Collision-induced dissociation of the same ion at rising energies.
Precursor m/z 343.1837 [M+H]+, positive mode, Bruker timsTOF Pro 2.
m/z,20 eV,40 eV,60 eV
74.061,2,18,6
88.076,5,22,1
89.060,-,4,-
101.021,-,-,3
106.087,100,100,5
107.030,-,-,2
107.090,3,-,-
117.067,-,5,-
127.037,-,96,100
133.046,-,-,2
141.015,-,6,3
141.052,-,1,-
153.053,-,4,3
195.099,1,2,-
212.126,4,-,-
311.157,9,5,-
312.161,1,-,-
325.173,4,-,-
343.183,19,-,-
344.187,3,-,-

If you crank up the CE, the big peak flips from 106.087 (C4H12NO2+) to 127.037 (C7H5F2+).
formula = C17H24F2N2O3
smiles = c1cc(F)cc(F)c1C1(CNC(=O)NCC(O)COC)CCCC1
